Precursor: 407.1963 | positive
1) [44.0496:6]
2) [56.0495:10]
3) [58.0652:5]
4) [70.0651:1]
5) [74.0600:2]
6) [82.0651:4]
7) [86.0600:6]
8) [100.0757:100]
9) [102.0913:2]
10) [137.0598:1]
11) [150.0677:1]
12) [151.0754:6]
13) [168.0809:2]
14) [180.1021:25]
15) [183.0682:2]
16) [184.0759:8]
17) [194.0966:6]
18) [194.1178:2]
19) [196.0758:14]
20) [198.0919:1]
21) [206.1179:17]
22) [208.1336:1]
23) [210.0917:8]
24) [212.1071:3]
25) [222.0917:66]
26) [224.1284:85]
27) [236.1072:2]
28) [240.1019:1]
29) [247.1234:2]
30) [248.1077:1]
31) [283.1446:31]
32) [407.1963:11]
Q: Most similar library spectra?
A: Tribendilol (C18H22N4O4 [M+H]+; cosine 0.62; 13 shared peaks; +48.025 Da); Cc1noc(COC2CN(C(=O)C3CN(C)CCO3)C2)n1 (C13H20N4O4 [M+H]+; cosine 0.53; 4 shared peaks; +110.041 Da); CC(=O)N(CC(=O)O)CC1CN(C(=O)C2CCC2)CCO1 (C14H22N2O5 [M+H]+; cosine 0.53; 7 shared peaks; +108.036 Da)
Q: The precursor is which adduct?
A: [M+H]+
Q: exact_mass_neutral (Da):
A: 406.1893
Q: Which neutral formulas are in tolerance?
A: C24H26N2O4 (-0.6 ppm), C11H29Cl2FN10O (+0.8 ppm), C18H32Cl2N4O2 (-3.0 ppm); 54 CHNOPSFCl formulas within 5 ppm
Q: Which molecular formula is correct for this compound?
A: C24H26N2O4
Q: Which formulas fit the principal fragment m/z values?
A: 224.1284 C12H18NO3+; 222.0917 C15H12NO+; 100.0757 C5H10NO+
Q: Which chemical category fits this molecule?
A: Carbazoles
Q: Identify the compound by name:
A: carvedilol
Q: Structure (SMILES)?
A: COc1ccccc1OCCNCC(O)COc1cccc2[nH]c3ccccc3c12
Q: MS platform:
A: Orbitrap ID-X
Q: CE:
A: NCE 30%
